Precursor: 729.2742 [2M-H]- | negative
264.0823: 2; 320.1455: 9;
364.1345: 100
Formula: C17H23N3O4S
Instrument: Bruker timsTOF Pro 2
Collision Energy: 40 eV
Ccs: 260.6
